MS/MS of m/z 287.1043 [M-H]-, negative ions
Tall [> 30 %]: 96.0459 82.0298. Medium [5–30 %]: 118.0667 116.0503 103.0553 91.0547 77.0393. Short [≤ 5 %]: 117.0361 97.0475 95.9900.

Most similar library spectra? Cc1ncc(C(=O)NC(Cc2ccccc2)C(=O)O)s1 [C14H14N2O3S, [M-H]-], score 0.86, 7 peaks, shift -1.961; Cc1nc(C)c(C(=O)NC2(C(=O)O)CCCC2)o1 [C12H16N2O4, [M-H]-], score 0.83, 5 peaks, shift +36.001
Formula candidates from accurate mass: C15H16N2O4 (+2.0 ppm), C15H16F4O (-7.5 ppm), C15H19ClF2O (+8.1 ppm), C10H22F2N2OS2 (-9.0 ppm), C15H17ClN4 (-9.0 ppm); 38 CHNOPSFCl formulas within 10 ppm
Proposed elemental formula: C15H16N2O4
Assign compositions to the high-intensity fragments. 118.0667 C8H8N-; 116.0503 C8H6N-; 103.0553 C8H7-; 96.0459 C5H6NO-; 91.0547 C7H7-; 82.0298 C4H4NO-; 77.0393 C6H5-
Candidate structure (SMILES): Cc1nc(C)c(C(=O)NC(Cc2ccccc2)C(=O)O)o1
Instrument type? Bruker timsTOF Pro 2
Which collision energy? 60 eV
Collision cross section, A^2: 170.5
